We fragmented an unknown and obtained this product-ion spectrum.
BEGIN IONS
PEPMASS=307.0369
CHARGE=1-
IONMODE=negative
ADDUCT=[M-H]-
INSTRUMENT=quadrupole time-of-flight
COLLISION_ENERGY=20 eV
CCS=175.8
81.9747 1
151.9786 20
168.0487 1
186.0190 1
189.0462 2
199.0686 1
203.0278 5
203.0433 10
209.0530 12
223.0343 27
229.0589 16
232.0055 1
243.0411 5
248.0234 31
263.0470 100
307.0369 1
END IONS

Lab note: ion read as [M-H]-, so M = 307.0369 + 1.0073 = 308.0442 Da.
Elemental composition C11H11F3N2O3S (-0.2 ppm, RDBE 6), picked from 85 formulas within 10 ppm.
Breaking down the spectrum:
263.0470 C10H10F3N2OS-, loss of carbon dioxide (CO2)
248.0234 C9H7F3N2OS-, loss of C2H3O2
243.0411 C10H9F2N2OS-, loss of CHFO2
223.0343 C10H8FN2OS-, loss of CH2F2O2
151.9786 C4HF3NS-, loss of C7H9NO3
Fragment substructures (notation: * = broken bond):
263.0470 *C1(C(=O)N(C)Cc2nc(C(F)(F)F)cs2)CC1
248.0234 *N(Cc1nc(C(F)(F)F)cs1)C(=O)C1(*)CC1
151.9786 *c1nc(C(F)(F)F)cs1
This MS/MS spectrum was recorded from CN(Cc1nc(C(F)(F)F)cs1)C(=O)C1(C(=O)O)CC1, which has the formula C11H11F3N2O3S.
